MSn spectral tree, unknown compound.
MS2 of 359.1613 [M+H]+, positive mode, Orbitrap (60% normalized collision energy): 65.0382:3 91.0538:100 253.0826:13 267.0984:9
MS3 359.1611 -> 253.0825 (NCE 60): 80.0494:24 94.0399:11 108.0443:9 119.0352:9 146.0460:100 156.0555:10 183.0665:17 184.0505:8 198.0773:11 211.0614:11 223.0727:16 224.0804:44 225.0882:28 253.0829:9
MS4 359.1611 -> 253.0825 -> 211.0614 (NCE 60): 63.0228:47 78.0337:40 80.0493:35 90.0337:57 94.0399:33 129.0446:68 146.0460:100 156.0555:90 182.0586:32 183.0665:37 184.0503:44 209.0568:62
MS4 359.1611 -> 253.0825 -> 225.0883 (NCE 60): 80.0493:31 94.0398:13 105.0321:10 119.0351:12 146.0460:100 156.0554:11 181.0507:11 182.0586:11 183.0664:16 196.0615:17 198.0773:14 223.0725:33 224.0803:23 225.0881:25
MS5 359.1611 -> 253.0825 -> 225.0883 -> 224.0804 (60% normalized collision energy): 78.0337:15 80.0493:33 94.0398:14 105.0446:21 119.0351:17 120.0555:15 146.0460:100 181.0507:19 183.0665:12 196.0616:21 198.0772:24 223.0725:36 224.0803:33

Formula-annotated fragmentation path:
C20H19N6O+ -(C8H10)-> C12H9N6O+ -(CH2N2)-> C11H7N4O+
C20H19N6O+ -(C8H10)-> C12H9N6O+ -(CO)-> C11H9N6+ -(H)-> C11H8N6+
Q: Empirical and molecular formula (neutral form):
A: C20H18N6O
Q: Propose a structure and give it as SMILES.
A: COc1ccc(Nc2nc(NCc3ccccc3)c3nccnc3n2)cc1
Q: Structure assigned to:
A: {2-[(4-methoxyphenyl)amino]pteridin-4-yl}benzylamine
